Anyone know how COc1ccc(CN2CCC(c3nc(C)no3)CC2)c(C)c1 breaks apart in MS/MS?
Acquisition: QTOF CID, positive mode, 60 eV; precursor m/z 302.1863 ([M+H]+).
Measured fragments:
77.039 19
79.055 18
91.054 44
103.055 17
105.070 18
120.057 7
135.081 100
